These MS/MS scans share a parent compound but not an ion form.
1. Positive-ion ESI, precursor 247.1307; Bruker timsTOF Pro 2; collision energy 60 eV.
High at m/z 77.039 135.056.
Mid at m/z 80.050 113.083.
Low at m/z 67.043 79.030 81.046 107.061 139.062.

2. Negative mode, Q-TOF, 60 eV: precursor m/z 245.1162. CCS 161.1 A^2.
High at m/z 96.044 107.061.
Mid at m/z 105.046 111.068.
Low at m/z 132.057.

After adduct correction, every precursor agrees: 246.1234 from 247.1307 as [M+H]+; 246.1235 from 245.1162 as [M-H]-.
FORMULA: C11H14N6O
FRAGMENTS: from the [M-H]- precursor, 111.068 C4H7N4-; 107.061 C6H7N2-; 105.046 C6H5N2-
NAME: N-(1,3-dimethyl-1H-1,2,4-triazol-5-yl)-1H,4H,5H,6H-cyclopenta[c]pyrazole-3-carboxamide
SMILES: Cc1nc(NC(=O)c2n[nH]c3c2CCC3)n(C)n1
